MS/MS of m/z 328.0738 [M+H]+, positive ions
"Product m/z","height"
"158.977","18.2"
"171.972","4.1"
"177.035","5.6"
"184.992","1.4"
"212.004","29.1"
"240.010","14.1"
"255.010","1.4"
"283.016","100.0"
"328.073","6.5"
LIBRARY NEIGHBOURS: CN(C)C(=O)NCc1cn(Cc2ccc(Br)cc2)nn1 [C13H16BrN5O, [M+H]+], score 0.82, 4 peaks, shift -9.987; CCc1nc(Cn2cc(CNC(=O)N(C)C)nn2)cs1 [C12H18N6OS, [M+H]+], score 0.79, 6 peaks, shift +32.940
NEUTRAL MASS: 327.0654
FORMULA: C13H15Cl2N5O
NEUTRAL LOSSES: C2H7N (dimethylamine or ethylamine) to 283.016
NAME: 1-({1-[(2,6-dichlorophenyl)methyl]-1H-1,2,3-triazol-4-yl}methyl)-3,3-dimethylurea
SMILES: n1(Cc2c(Cl)cccc2Cl)cc(CNC(=O)N(C)C)nn1
INSTRUMENT: Bruker timsTOF Pro 2
COLLISION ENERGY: 20 eV
CCS: 173.1
